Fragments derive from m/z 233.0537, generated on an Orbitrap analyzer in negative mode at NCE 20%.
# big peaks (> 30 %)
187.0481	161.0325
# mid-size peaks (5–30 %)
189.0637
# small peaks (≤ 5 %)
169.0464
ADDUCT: [M-H]-
FORMULA: C9H9F3N2O2
SMILES: O=C(O)C1CCCn2cc(C(F)(F)F)nc21
